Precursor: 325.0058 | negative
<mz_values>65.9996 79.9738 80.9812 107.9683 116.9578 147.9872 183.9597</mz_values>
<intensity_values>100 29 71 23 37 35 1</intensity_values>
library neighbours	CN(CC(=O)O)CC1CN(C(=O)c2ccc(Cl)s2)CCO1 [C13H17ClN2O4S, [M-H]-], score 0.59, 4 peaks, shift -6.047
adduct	[M-H]-
candidate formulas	C13H11ClN2O4S (+0.8 ppm), C8H14ClF2O7P (-0.9 ppm), C8H13F3O6S2 (+7.7 ppm); 113 CHNOPSFCl formulas within 10 ppm
formula	C13H11ClN2O4S
fragments	147.9872 C7H2NOS-; 116.9578 C4H2ClS-; 80.9812 C4HS-; 79.9738 C4S-; 65.9996 C3NO-
rdbe	9
smiles	O=C(O)C1CCN(C(=O)c2cc(-c3ccc(Cl)s3)on2)C1
instrument	Bruker timsTOF Pro 2
collision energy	60 eV
ccs	175.6
